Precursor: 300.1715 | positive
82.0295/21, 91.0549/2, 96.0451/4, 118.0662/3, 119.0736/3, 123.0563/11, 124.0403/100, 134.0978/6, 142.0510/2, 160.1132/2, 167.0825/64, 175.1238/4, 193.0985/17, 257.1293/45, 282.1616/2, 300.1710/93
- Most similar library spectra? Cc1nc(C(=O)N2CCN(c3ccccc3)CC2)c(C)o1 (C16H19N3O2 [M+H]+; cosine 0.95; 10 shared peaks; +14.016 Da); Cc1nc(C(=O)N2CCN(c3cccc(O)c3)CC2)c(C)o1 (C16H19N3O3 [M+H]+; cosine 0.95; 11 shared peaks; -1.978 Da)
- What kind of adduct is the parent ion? [M+H]+
- Which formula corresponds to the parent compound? C17H21N3O2
- SMILES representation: Cc1cccc(N2CCN(C(=O)c3nc(C)oc3C)CC2)c1
- Proper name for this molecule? 1-(2,5-dimethyl-1,3-oxazole-4-carbonyl)-4-(3-methylphenyl)piperazine
- Which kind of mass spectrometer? Bruker timsTOF Pro 2
- Which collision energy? 20/40/60 eV combined
- Collision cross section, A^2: 177.4
